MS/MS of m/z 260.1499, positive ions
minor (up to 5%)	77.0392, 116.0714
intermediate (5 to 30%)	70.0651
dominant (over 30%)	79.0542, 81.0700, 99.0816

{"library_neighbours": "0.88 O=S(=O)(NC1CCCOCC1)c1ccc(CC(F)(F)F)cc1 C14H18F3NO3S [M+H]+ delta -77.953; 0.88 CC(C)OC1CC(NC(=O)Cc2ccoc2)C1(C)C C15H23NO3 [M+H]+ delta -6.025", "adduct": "[M+H]+", "formula": "C12H21NO5", "smiles": "CC(NC(=O)C(C)OCC1CCCCO1)C(=O)O", "instrument": "Bruker timsTOF Pro 2", "collision_energy": "40 eV", "ccs": "160.3"}
